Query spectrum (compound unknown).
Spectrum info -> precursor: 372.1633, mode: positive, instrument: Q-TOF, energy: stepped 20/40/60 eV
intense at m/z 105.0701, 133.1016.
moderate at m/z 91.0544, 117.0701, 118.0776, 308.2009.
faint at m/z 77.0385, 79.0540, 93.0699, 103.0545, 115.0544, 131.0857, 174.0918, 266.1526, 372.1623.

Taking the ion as [M+H]+, the neutral mass is 372.1633 - 1.0073 = 371.1560 Da.
Within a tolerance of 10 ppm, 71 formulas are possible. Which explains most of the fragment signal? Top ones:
C21H25NO3S +1.4 ppm, 100%
C18H26FNO4S -1.7 ppm, 99%
C15H26N5O2PS +4.2 ppm, 100%
C17H25NO8 -5.4 ppm, 97%
Candidate C21H25NO3S preferred (+1.4 ppm, RDBE 10); candidates such as C15H26N5O2PS achieve the same coverage only with more heteroatom kinds.
Fragments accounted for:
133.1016 C10H13+, loss of C11H13NO3S
118.0776 C9H10+, loss of C12H16NO3S
117.0701 C9H9+, loss of C12H17NO3S
105.0701 C8H9+, loss of C13H17NO3S
91.0544 C7H7+, loss of C14H19NO3S; benzyl/tropylium
Fragment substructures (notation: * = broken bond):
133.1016 *Cc1ccc(C(C)C)cc1
118.0776 *c1ccc(C(C)C)cc1
117.0701 *c1ccc(C(C)C)cc1
Hence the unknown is CC(C)c1ccc(CS(=O)(=O)CC(=O)N2CCc3ccccc3C2)cc1, corresponding to C21H25NO3S.
Positional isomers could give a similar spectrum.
